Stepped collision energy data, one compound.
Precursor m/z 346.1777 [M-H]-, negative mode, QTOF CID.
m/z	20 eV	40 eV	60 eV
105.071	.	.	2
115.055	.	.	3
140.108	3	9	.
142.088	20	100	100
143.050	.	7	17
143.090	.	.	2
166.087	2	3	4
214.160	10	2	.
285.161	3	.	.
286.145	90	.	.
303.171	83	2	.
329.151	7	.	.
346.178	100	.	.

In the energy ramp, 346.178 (C18H24N3O4-) starts as the base peak and 142.088 (C7H12NO2-) ends as it.
List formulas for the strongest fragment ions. 303.171 C17H23N2O3-, 286.145 C17H20NO3-, 214.160 C15H20N-, 143.050 C10H7O-, 142.088 C7H12NO2-
Which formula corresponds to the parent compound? C18H25N3O4
Annotated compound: 1-[3-(carbamoylamino)-3-(2-methylphenyl)propanoyl]-3-methylpiperidine-2-carboxylic acid
What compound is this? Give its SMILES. Cc1ccccc1C(CC(=O)N1CCCC(C)C1C(=O)O)NC(N)=O
